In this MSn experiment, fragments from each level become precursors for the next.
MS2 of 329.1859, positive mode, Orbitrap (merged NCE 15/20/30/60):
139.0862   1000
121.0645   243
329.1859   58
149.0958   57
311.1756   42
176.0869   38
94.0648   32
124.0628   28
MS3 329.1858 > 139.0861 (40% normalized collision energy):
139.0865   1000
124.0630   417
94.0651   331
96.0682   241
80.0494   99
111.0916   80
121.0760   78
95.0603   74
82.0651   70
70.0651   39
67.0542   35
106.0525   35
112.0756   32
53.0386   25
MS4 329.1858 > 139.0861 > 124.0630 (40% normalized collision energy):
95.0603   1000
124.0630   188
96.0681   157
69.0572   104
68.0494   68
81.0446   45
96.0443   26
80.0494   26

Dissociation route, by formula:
C19H25N2O3+ -(C12H14O2)-> C7H11N2O+ -(CH3)-> C6H8N2O+
Precursor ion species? [M+H]+
What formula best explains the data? C19H24N2O3
Which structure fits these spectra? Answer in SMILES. CCC(CC(=O)Nc1c(C)ccn(C)c1=O)c1ccc(OC)cc1
